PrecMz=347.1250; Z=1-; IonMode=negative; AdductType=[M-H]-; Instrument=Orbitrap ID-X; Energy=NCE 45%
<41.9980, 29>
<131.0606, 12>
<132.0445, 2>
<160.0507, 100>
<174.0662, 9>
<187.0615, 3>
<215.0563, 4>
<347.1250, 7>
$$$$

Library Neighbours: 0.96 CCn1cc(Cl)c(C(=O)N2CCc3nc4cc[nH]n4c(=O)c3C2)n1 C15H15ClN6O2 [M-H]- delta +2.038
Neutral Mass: 348.1335
Formula: C18H16N6O2
Fragments: 215.0563 C10H7N4O2-, 187.0615 C9H7N4O-, 174.0662 C9H8N3O-, 160.0507 C8H6N3O-, 131.0606 C8H7N2-, 41.9980 CNO-
Smiles: Cn1nc(C(=O)N2CCc3nc4cc[nH]n4c(=O)c3C2)c2ccccc21
